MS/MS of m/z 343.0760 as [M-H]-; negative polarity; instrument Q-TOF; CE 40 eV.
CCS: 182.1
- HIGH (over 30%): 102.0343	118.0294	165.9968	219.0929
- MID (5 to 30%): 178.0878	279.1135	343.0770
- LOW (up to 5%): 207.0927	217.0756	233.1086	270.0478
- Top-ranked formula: C17H16N2O4S
- Translate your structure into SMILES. N#Cc1ccc(S(=O)(=O)Nc2ccc(CCCC(=O)O)cc2)cc1
- Give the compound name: 4-[4-(4-cyanobenzenesulfonamido)phenyl]butanoic acid
